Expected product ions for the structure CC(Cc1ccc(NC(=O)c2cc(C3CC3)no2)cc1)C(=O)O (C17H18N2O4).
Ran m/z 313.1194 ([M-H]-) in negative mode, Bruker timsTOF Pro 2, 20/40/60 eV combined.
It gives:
mz,intensity
160.0767,7
202.0875,3
204.0669,100
213.0674,12
227.0828,4
228.0909,2
313.1202,62
Collision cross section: 186.0
